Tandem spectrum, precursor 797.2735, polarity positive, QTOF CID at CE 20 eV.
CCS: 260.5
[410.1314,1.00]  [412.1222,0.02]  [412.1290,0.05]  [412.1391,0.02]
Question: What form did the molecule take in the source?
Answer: [2M+Na]+
Question: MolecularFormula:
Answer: C20H22FN3O2S
Question: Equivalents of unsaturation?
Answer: 11
